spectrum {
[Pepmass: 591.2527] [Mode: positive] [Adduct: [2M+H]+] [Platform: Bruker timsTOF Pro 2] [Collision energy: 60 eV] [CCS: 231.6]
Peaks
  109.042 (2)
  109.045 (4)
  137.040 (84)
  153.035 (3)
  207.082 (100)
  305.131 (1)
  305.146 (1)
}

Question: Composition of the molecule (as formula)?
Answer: C15H18FNO4
Question: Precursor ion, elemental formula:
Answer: C30H37F2N2O8+
Question: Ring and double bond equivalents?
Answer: 7
Question: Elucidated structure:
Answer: c1(COCC2CC2)cc(C(=O)N(C)CC(=O)O)ccc1F
